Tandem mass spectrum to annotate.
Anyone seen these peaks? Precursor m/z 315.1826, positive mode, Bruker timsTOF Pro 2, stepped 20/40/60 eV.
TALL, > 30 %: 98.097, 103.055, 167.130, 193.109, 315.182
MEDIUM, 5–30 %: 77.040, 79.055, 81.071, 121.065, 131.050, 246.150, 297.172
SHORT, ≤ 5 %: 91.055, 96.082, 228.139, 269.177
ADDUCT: [M+H]+
NEUTRAL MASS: 314.1743
PRECURSOR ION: C17H23N4O2+
FRAGMENTS: 297.172 C17H21N4O+; 246.150 C15H20NO2+; 193.109 C9H13N4O+; 167.130 C8H15N4+; 131.050 C9H7O+; 121.065 C8H9O+; 103.055 C8H7+; 98.097 C6H12N+
NEUTRAL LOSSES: H2O (water) to 297.172
DIAGNOSTIC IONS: 77.040 = phenyl
FORMULA: C17H22N4O2
RDBE: 9
GROUPS: amide, alcohol, benzene ring, piperidine
SMILES: O=C(C(O)Cc1ccccc1)N1CCCC(Cn2cncn2)C1
